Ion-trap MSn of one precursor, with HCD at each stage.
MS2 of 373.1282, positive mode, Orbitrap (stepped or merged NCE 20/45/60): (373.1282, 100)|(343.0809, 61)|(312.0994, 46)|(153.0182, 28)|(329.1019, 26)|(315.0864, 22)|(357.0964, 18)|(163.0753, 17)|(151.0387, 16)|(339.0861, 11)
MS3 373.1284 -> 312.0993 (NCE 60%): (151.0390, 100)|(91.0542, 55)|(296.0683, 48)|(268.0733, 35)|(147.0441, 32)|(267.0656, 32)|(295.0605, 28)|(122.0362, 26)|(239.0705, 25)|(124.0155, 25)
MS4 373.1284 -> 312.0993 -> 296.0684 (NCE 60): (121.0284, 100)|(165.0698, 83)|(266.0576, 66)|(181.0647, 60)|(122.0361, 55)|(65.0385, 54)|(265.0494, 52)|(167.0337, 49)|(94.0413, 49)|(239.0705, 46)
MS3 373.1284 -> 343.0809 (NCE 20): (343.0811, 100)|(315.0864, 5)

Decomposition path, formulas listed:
C20H21O7+ -(C2H5O2)-> C18H16O5+ -(CH4)-> C17H12O5+
C20H21O7+ -(C2H6)-> C18H15O7+
Question: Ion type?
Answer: [M+H]+
Question: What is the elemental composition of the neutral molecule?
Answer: C20H20O7
Question: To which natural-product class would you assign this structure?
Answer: Shikimates and Phenylpropanoids > Flavonoids > Flavones
Question: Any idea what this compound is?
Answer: Sinensetin
Question: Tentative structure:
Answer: COc1ccc(-c2cc(=O)c3c(OC)c(OC)c(OC)cc3o2)cc1OC
Question: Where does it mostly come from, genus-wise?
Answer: Citrus
